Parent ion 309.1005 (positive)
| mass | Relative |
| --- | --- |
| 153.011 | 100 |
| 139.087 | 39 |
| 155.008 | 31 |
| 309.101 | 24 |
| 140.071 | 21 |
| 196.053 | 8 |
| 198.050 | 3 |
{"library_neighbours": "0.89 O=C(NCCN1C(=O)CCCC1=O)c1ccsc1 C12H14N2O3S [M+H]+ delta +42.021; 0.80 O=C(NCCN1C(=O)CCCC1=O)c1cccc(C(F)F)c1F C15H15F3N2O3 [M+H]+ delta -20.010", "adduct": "[M+H]+", "neutral_mass": "308.0928", "candidate_formulas": "C12H20O7S (+0.8 ppm), C15H17ClN2O3 (+1.5 ppm), C8H19F3N4OS2 (-6.5 ppm); 55 CHNOPSFCl formulas within 10 ppm", "formula": "C15H17ClN2O3", "smiles": "C(CN1C(=O)CCCC1=O)NC(=O)c1ccc(Cl)c(C)c1", "instrument": "Bruker timsTOF Pro 2", "collision_energy": "20 eV", "ccs": "173.0"}
